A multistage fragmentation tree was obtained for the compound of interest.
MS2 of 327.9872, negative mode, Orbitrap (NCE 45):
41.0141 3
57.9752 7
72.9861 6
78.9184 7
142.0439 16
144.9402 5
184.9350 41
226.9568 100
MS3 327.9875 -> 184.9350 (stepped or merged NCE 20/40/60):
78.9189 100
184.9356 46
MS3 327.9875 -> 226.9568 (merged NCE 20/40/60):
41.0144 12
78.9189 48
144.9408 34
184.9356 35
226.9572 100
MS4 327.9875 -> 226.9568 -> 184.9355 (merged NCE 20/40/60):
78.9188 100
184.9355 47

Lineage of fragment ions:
C10H11BrN5OS- -(C5H9N3S)-> C5H2BrN2O-
adduct: [M-H]-
formula: C10H12BrN5OS
smiles: CC(C)c1nnc(NC(=O)Cn2cc(Br)cn2)s1
